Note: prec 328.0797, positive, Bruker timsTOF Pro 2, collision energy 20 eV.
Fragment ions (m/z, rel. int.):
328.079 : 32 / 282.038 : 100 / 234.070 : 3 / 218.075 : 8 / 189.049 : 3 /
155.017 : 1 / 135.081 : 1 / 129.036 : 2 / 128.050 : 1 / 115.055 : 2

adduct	[M+H]+
formula	C13H17N3O3S2
groups	sulfonamide, benzene ring
name	3-(ethoxymethyl)-N-methyl-N-(5-methyl-1,3,4-thiadiazol-2-yl)benzene-1-sulfonamide
smiles	CCOCc1cccc(S(=O)(=O)N(C)c2nnc(C)s2)c1
